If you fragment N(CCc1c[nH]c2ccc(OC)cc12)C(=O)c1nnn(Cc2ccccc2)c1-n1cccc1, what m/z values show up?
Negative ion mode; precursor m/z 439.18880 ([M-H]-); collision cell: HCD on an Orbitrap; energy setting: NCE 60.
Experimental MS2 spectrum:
strong (>30%): 66.03471 [C4H4N-]
medium (5-30%): 41.99826 [CNO-] 116.05064 [C8H6N-] 128.05063 [C9H6N-] 145.04073 160.05174 [C8H6N3O-] 171.05633 [C10H7N2O-] 184.06457 [C11H8N2O-]
